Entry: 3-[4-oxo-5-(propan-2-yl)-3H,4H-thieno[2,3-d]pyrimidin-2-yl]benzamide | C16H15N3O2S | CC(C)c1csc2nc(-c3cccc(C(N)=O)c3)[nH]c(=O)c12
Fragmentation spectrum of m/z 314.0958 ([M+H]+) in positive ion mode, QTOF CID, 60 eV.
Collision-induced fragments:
medium (5–30 %): 150.039, 138.003, 107.074, 104.053, 102.035 [C7H4N+], 92.051 [C6H6N+], 91.056, 77.038 [C6H5+]
tall (> 30 %): 147.056, 117.059, 106.065, 104.050 [C7H6N+]
